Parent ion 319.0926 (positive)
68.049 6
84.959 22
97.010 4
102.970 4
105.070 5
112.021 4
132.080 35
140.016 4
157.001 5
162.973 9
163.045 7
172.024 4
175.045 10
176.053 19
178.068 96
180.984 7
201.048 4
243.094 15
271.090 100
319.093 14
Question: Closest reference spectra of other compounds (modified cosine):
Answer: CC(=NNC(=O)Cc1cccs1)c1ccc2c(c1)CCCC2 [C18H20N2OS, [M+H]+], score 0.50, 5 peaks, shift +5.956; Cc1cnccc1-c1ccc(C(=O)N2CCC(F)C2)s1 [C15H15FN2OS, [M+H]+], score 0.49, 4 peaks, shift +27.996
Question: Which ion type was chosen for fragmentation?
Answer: [M+H]+
Question: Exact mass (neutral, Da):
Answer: 318.0861
Question: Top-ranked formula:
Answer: C16H18N2OS2
Question: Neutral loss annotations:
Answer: CH4S (methanethiol) to 271.090
Question: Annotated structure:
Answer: S1c2c(nc(SC)n(-c3cc(C)cc(C)c3)c2=O)CC1C
Question: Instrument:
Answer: Orbitrap ID-X
Question: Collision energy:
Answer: 45% (normalized)
